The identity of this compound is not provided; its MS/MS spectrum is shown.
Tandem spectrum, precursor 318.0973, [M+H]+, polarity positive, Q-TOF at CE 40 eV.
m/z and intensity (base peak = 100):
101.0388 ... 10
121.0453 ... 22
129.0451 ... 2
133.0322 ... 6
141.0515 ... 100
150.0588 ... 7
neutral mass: 317.0897
formula: C14H17F2NO3S
rdbe: 6
groups: amide, benzene ring, aryl fluoride
smiles: CC(C(=O)NC1CCS(=O)(=O)CC1)c1c(F)cccc1F
